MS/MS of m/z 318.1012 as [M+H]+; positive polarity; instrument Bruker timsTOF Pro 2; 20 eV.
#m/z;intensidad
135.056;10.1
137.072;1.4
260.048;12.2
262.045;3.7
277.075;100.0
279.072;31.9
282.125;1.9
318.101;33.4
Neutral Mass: 317.0931
Candidate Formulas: C16H16ClN3O2 (+2.6 ppm), C8H20ClN5O4S (+4.6 ppm), C13H20ClN3O2S (-8.0 ppm), C13H16FNO7 (+9.0 ppm); 54 CHNOPSFCl formulas within 10 ppm
Formula: C16H16ClN3O2
Fragments: 135.056 C7H7N2O+
Groups: amide; benzene ring; pyrimidine; aryl chloride
Smiles: Cc1ncc(C(=O)N2CC(C)Oc3c(Cl)cccc32)c(C)n1
Name: 8-chloro-4-(2,4-dimethylpyrimidine-5-carbonyl)-2-methyl-3,4-dihydro-2H-1,4-benzoxazine
